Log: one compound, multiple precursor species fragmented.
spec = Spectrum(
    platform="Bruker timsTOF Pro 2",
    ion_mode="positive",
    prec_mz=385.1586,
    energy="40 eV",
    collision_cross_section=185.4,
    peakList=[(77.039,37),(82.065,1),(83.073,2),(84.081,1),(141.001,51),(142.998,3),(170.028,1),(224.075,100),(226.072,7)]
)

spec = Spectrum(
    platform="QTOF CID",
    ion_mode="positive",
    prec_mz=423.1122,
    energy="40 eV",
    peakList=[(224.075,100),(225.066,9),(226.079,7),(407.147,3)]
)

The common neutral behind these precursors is 384.1513 from 385.1586 as [M+H]+; 384.1490 from 423.1122 as [M+K]+.
Top-ranked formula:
C21H24N2O3S
Which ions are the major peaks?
from the [M+H]+ precursor, 224.075 C11H14NO2S+, 141.001 C6H5O2S+, 77.039 C6H5+
Title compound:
1-[1-(benzenesulfonyl)piperidine-2-carbonyl]-2-methyl-2,3-dihydro-1H-indole
What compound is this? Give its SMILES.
CC1Cc2ccccc2N1C(=O)C1CCCCN1S(=O)(=O)c1ccccc1
